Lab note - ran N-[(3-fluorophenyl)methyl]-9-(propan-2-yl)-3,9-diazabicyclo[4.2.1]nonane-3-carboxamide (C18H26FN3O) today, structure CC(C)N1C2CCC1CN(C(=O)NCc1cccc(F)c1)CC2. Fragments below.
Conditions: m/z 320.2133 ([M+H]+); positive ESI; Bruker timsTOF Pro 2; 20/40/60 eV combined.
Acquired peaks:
minor (<5%) | 82.065 [C5H8N+], 84.081 [C5H10N+], 79.054 [C6H7+], 98.097 [C6H12N+], 141.139 [C8H17N2+]
moderate (5-30%) | 195.150 [C11H19N2O+], 97.040 [C4H5N2O+], 110.097 [C7H12N+], 109.045 [C7H6F+], 169.170 [C10H21N2+], 81.070 [C6H9+], 126.128 [C8H16N+]
major (>30%) | 320.214 [C18H27FN3O+], 153.103 [C8H13N2O+]
Ion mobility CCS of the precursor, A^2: 172.2
